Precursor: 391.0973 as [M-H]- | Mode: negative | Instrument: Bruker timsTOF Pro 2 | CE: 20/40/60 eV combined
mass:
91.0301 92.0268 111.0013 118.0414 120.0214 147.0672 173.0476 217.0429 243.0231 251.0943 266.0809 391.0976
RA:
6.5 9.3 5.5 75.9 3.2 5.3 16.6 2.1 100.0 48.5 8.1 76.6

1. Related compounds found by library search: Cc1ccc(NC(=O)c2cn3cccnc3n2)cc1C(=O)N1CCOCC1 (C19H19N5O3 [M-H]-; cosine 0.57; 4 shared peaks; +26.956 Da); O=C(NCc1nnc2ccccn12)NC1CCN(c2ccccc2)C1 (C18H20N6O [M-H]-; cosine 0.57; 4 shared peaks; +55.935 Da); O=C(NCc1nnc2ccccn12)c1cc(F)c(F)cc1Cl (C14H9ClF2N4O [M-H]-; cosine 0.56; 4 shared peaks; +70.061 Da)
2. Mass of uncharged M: 392.1040
3. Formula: C21H17ClN4O2
4. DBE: 15
5. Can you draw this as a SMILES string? C(NC(=O)c1ccccc1OCc1ccc(Cl)cc1)c1nnc2ccccn12
6. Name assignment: 2-[(4-chlorophenyl)methoxy]-N-({[1,2,4]triazolo[4,3-a]pyridin-3-yl}methyl)benzamide
